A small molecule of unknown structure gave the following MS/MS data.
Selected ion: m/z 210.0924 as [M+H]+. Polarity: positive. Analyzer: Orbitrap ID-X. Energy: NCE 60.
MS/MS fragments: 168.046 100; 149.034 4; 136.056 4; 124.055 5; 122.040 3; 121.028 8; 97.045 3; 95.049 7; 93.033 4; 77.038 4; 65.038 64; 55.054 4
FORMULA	C11H12FNO2
SMILES	O=C(O)c1ccc(N2CCCC2)c(F)c1
NAME	3-fluoro-4-pyrrolidinobenzoic acid
